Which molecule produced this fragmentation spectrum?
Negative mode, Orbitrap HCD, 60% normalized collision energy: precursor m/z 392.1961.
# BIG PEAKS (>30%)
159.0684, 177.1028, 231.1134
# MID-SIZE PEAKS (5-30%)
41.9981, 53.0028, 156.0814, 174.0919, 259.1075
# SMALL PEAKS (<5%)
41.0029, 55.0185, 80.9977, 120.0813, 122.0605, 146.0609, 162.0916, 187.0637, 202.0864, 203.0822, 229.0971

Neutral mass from [M-H]-: 392.1961 + 1.0073 = 393.2034 Da.
30 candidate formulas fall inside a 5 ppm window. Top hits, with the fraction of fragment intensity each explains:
C16H24FN9O2 -0.8 ppm, 100%
C17H28N7O2P -2.1 ppm, 100%
C18H28ClN7O -2.6 ppm, 99%
C23H27N3O3 -4.7 ppm, 100%
Equal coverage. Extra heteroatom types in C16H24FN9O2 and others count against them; C23H27N3O3 stands (-4.7 ppm, RDBE 12).
Main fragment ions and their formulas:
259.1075 C14H15N2O3-, loss of C9H11N
231.1134 C13H15N2O2-, loss of C10H11NO
177.1028 C10H13N2O-, loss of C13H13NO2
174.0919 C11H12NO-, loss of C12H14N2O2
159.0684 C10H9NO-, loss of C13H17N2O2
156.0814 C11H10N-, loss of C12H16N2O3
53.0028 C3HO-, loss of C20H25N3O2
Structure: c1cc(NC(=O)C2CC(=O)N(c3ccccc3CC)C2)ccc1CC(=O)N(C)C (C23H27N3O3).
